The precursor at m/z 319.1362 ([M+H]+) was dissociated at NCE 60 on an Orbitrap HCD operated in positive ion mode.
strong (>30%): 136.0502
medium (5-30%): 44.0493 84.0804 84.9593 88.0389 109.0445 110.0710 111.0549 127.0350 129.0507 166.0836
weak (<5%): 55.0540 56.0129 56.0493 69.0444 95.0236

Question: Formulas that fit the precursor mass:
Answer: C8H20F2N6O3S (+1.1 ppm), C18H20ClFN2 (-3.1 ppm), C13H17F3N4O2 (-4.5 ppm), C11H19FN6O2S (+4.7 ppm); 26 CHNOPSFCl formulas within 5 ppm
Question: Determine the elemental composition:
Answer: C13H17F3N4O2
Question: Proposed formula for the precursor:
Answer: C13H18F3N4O2+
Question: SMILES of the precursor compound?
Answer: Cc1nccc(NC(=O)N2CCCC(O)(C(F)(F)F)CC2)n1
